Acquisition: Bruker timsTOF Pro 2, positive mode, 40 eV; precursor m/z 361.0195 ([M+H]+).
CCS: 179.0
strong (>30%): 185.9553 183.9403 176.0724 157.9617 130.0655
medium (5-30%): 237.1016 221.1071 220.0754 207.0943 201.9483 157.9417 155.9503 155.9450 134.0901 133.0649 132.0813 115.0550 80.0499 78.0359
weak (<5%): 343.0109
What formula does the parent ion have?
C16H14BrN2O3+
From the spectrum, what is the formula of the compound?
C16H13BrN2O3
Any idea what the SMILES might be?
O=C(O)C1Cc2ccccc2CN1C(=O)c1cncc(Br)c1
